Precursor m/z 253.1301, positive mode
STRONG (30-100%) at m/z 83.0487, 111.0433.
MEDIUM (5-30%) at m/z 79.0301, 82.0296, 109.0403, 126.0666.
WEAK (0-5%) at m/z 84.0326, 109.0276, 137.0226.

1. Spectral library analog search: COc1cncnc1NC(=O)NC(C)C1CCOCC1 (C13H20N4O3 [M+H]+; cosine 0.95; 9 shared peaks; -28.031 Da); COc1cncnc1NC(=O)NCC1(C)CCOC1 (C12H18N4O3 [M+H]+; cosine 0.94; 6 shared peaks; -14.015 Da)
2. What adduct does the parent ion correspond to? [M+H]+
3. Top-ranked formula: C11H16N4O3
4. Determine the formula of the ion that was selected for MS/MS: C11H17N4O3+
5. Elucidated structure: COc1cncnc1NC(=O)NCC1CCCO1
6. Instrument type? Bruker timsTOF Pro 2
7. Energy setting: 60 eV
8. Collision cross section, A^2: 153.1
